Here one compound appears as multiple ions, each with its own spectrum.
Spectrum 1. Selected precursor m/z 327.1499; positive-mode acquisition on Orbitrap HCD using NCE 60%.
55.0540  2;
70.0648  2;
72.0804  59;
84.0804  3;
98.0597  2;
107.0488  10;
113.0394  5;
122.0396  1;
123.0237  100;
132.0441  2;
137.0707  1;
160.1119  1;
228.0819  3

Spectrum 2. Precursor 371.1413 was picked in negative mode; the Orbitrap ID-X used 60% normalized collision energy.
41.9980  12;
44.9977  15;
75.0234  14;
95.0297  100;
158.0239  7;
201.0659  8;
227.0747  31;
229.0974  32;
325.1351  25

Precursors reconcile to 326.1426 from 327.1499 as [M+H]+, 326.1431 from 371.1413 as [M+HCOO]-.
Formula: C19H19FN2O2
Fragments: from the [M+H]+ precursor, 228.0819 C14H11FNO+; 123.0237 C7H4FO+; 107.0488 C7H7O+; 72.0804 C4H10N+
Smiles: O=C(Nc1ccc(CC(=O)N2CCCC2)cc1)c1cccc(F)c1
